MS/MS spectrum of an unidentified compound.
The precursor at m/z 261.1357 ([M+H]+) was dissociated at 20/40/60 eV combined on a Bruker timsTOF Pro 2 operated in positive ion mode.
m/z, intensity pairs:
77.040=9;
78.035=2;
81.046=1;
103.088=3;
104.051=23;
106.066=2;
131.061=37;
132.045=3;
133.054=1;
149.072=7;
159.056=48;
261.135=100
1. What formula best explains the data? C13H16N4O2
2. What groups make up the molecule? amide, pyridine, imidazole
3. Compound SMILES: CN(CCC(N)=O)C(=O)c1ccc2cncn2c1C
4. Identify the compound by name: 3-(N-methyl-1-{5-methylimidazo[1,5-a]pyridin-6-yl}formamido)propanamide
